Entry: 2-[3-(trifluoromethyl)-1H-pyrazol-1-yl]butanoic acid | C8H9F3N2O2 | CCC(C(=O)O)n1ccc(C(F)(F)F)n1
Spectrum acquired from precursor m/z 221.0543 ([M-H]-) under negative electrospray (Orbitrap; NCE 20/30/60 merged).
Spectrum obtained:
68.995 [360] = CF3-
82.010 [80]
91.030 [76] = C5H3N2-
107.061 [62] = C6H7N2-
117.046 [23] = C7H5N2-
122.028 [45]
135.017 [51] = C4H2F3N2-
157.058 [999] = C7H7F2N2-
177.064 [123] = C7H8F3N2-
221.054 [121] = C8H8F3N2O2-
